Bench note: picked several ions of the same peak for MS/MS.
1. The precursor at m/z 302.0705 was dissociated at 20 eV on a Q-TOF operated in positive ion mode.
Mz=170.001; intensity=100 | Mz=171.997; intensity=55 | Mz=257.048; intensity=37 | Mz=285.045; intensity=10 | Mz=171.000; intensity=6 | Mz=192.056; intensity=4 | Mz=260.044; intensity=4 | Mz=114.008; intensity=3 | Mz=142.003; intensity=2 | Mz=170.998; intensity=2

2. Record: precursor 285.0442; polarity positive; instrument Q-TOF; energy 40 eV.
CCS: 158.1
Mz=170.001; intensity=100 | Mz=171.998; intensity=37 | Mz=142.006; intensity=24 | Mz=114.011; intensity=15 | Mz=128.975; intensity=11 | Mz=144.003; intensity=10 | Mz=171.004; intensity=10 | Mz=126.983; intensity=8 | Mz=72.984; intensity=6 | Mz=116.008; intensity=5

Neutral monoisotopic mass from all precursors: 301.0632 from 302.0705 as [M+H]+, 301.0635 from 285.0442 as [M+H-NH3]+.
Question: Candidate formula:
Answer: C12H13ClFN3O3
Question: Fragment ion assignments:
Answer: from the [M+H-NH3]+ precursor, 170.001 C7H5ClNO2+, 142.006 C6H5ClNO+, 114.011 C5H5ClN+
Question: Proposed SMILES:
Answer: COc1ncc(C(=O)N2CC(F)CC2C(N)=O)cc1Cl
Question: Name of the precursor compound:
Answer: (2S,4R)-1-(5-chloro-6-methoxypyridine-3-carbonyl)-4-fluoropyrrolidine-2-carboxamide
